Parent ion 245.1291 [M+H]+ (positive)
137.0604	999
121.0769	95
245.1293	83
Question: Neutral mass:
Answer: 244.1212
Question: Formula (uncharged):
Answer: C14H16N2O2
Question: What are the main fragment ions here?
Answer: 137.0604 C8H9O2+, 121.0769 C7H9N2+
Question: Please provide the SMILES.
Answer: COc1ccc(CN(C)c2ccccn2)cc1O
Question: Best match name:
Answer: 2-methoxy-5-{[methyl(pyridin-2-yl)amino]methyl}phenol
Question: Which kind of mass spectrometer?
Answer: Bruker timsTOF Pro 2
Question: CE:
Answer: 20 eV
Question: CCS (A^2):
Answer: 153.8
